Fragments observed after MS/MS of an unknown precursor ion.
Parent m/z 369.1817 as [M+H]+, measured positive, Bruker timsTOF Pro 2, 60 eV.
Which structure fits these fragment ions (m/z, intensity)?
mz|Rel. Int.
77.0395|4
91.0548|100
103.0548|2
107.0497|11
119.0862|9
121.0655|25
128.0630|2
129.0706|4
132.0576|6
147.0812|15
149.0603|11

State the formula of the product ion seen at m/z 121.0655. C8H9O+. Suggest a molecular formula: C21H24N2O4. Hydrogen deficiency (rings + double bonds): 11. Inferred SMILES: COC(=O)c1ccc(CN(C)C(=O)NC2CC(C)Oc3ccccc32)cc1.
